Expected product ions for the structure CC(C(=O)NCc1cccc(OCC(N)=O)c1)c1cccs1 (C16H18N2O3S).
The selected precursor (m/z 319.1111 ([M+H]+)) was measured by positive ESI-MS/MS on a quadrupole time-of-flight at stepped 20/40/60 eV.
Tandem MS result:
strong (30-100%): [107.0495, 164.0712]
medium (5-30%): [77.0388, 79.0543, 111.0266, 113.0422, 181.0977, 274.0899, 319.1109]
weak (0-5%): [85.0105, 91.0542, 106.0654, 125.0424, 147.0440, 217.0689, 229.0687, 262.0905]
CCS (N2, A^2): 167.1
